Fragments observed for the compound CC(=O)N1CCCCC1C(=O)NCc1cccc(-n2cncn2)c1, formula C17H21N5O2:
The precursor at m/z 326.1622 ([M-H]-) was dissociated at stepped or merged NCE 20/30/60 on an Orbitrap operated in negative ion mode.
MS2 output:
**strong [above 30% of base peak]** 146.0720 [C8H8N3-], 284.1513 [C15H18N5O-]
**medium [5-30%]** 68.0249 [C2H2N3-], 117.0454, 130.0533, 144.0563 [C8H6N3-], 152.0711 [C8H10NO2-], 257.1406 [C14H17N4O-], 326.1620 [C17H20N5O2-]
